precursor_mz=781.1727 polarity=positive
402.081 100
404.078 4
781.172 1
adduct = [2M+Na]+
neutral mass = 379.0912
formula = C18H21NO4S2
instrument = Bruker timsTOF Pro 2
collision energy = stepped 20/40/60 eV
ccs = 268.1
